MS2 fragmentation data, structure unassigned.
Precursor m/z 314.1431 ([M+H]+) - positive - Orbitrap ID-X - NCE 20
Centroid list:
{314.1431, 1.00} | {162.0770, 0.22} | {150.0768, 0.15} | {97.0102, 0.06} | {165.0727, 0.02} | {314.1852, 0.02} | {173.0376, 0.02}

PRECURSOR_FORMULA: C16H20N5S+
Which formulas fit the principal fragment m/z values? 162.0770 C7H8N5+, 150.0768 C6H8N5+, 97.0102 C5H5S+
Ion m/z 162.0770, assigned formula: C7H8N5+
m/z 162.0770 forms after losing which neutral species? C9H12S
Which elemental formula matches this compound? C16H19N5S
Detected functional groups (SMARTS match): thiophene; imidazole; pyrimidine
Deduced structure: c1sccc1C1(CNc2ncnc3c2ncn3C)CCCC1
